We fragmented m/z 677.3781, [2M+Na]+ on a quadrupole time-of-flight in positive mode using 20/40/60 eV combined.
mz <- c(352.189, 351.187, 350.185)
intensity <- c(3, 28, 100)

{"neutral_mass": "327.1947", "formula": "C19H25N3O2"}
